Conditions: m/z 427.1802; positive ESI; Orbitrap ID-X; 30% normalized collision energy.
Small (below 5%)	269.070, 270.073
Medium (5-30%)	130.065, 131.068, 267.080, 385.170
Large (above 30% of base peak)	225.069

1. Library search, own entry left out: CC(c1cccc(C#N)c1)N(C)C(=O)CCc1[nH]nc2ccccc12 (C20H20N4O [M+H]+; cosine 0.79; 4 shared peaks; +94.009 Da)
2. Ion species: [M+H]+
3. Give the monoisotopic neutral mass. 426.1726
4. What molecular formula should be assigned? C22H26N4O3S
5. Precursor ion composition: C22H27N4O3S+
6. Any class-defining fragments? 130.065 = indolylmethyl (quinolinium)
7. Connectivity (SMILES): CC(=O)N(CC1CCCO1)c1nc(C)c(C(=O)NCCc2c[nH]c3ccccc23)s1
